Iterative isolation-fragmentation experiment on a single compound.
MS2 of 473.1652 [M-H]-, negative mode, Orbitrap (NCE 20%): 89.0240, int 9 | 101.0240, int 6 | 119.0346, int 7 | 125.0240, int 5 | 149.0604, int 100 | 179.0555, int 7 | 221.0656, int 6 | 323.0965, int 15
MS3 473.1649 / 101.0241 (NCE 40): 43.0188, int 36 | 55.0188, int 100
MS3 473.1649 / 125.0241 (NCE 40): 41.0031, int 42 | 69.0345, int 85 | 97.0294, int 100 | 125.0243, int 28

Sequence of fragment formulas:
C21H29O12-, minus C17H24O9 gives C4H5O3-
C21H29O12-, minus C15H24O9 gives C6H5O3-
- What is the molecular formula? C21H30O12
- Canonical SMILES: C=CCc1ccc(OC2OC(COC3OC(CO)C(O)C(O)C3O)C(O)C(O)C2O)c(O)c1
